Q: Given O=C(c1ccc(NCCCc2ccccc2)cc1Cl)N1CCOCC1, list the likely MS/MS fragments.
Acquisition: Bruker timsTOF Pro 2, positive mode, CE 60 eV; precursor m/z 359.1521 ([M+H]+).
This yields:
mzs: [70.030, 90.035, 91.055, 99.000, 117.058, 126.011, 139.019, 152.027, 152.998, 153.034, 154.006, 180.082, 183.104, 194.097, 216.058, 272.084]
intensities: [4, 10, 100, 14, 6, 26, 23, 21, 6, 14, 55, 4, 3, 4, 5, 37]
